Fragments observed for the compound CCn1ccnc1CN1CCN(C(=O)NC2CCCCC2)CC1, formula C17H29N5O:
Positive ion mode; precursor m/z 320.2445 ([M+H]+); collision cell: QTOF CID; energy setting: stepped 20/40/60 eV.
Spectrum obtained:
peak;MZ;intensity [%];annotation
1;70.0661;3;C4H8N+
2;81.0456;13;C4H5N2+
3;99.0923;22;C5H11N2+
4;109.0765;59;C6H9N2+
5;195.1613;100;C10H19N4+
6;224.1766;4;C12H22N3O+
7;320.2450;14;C17H30N5O+
